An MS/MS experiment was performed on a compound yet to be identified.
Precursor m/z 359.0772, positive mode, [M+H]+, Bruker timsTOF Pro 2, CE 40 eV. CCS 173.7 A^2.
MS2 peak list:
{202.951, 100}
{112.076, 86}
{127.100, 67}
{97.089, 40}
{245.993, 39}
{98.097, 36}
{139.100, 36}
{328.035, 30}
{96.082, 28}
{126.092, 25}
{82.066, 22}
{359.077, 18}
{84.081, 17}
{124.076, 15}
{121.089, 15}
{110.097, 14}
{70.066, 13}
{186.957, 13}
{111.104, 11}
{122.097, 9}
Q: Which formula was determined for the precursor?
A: C15H21BrFN2O2+
Q: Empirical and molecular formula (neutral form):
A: C15H20BrFN2O2
Q: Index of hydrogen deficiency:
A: 6
Q: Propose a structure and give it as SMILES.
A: C(=O)(COc1ccc(Br)cc1F)N1CCCC(CNC)C1
